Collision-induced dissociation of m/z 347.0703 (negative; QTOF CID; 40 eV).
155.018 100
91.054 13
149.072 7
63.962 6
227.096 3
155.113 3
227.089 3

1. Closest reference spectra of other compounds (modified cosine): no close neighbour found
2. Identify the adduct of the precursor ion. [M-H]-
3. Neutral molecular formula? C16H16N2O5S
4. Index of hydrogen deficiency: 10
5. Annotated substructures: carboxylic acid, amide, sulfonamide, benzene ring
6. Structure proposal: Cc1c(C(=O)O)cccc1S(=O)(=O)NC(C(N)=O)c1ccccc1
